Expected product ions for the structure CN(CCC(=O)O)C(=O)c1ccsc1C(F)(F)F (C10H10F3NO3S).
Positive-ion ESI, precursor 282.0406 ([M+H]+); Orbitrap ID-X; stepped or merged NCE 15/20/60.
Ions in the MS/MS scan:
> 30 %: 150.982 178.977 222.020 264.030
5–30 %: 170.007 262.034 282.041
≤ 5 %: 44.050
